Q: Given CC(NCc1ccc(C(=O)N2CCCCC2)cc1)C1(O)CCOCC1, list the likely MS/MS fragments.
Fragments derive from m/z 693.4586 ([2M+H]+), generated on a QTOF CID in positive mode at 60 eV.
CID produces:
91.056[3]|174.128[9]|202.123[100]|219.150[3]|329.223[51]|347.234[24]
CCS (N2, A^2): 264.0
